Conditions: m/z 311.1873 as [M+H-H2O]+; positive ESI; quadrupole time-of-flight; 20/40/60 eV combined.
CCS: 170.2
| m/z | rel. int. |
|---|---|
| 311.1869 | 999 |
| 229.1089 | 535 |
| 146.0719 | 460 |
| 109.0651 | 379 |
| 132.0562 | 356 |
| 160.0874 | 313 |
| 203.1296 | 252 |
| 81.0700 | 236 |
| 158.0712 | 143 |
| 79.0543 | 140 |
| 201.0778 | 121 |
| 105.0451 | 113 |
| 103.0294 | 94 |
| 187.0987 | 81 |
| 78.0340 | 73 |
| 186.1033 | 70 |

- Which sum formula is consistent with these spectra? C18H24N4O2
- So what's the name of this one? 2-[4-(3-cyclopropyl-3-hydroxybutanoyl)-1,4-diazepan-1-yl]pyridine-3-carbonitrile
- Structure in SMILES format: CC(O)(CC(=O)N1CCCN(c2ncccc2C#N)CC1)C1CC1
